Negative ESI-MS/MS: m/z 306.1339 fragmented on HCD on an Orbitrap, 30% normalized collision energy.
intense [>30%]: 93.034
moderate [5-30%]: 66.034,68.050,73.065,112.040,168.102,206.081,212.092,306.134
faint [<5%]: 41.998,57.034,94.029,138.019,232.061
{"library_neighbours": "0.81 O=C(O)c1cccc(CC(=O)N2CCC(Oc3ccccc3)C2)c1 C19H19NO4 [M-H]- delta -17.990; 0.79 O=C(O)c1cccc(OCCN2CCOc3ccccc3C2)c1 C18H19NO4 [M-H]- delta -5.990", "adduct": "[M-H]-", "neutral_mass": "307.1420", "candidate_formulas": "C10H22N5O4P (+0.8 ppm), C11H21F4NO4 (+1.6 ppm), C17H22FNOS (+1.8 ppm), C16H21NO5 (-2.6 ppm); 10 CHNOPSFCl formulas within 5 ppm", "formula": "C16H21NO5", "fragments": "212.092 C10H14NO4-, 206.081 C11H12NO3-, 112.040 C5H6NO2-, 93.034 C6H5O-, 73.065 C4H9O-", "neutral_losses": "C5H8O2 (a Boc group, as isobutene + CO2) to 206.081", "diagnostic_ions": "41.998 = cyanate", "smiles": "CC(C)(C)OC(=O)N1CC(Oc2ccccc2)CC1C(=O)O"}
